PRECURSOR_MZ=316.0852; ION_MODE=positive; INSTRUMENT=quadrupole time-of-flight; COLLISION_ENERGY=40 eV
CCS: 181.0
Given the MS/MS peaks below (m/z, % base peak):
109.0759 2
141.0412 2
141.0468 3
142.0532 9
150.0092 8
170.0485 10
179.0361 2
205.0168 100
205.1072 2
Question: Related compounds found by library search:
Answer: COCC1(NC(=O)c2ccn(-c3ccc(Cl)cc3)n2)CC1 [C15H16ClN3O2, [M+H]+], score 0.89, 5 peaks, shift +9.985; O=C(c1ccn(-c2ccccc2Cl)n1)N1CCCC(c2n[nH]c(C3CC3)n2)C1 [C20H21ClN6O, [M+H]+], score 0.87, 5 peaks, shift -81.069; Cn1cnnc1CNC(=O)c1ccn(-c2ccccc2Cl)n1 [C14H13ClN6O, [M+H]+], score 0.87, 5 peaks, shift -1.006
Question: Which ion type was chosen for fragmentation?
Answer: [M+H-NH3]+
Question: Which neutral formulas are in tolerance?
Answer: C16H17ClN4O2 (+1.4 ppm), C11H22F2N2O3S2 (+1.5 ppm), C15H21ClO6 (+5.4 ppm), C19H13FN4O (-8.6 ppm), C14H16ClF3N4 (+8.8 ppm); 80 CHNOPSFCl formulas within 10 ppm
Question: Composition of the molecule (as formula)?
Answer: C16H17ClN4O2
Question: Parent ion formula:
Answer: C16H15ClN3O2+
Question: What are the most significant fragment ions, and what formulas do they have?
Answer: 205.0168 C10H6ClN2O+, 142.0532 C9H6N2+
Question: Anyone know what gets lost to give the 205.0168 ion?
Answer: C6H9NO
Question: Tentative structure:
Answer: n1(-c2ccc(Cl)cc2)ccc(C(=O)NC2(C(N)=O)CCCC2)n1
Question: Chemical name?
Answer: N-(1-carbamoylcyclopentyl)-1-(4-chlorophenyl)-1H-pyrazole-3-carboxamide
